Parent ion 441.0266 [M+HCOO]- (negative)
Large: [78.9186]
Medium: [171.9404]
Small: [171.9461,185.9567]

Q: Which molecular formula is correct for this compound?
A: C14H16BrF3N2O3
Q: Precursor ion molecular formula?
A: C15H17BrF3N2O5-
Q: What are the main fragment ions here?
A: 171.9404 C5H3BrNO-, 78.9186 Br-
Q: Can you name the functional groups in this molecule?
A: amide; alcohol; pyridine; trifluoromethyl; aryl bromide
Q: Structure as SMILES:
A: O=C(Cn1cc(Br)ccc1=O)N1CCCC(O)(C(F)(F)F)CC1
Q: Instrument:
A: Bruker timsTOF Pro 2
Q: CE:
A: 60 eV
Q: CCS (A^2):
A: 183.7
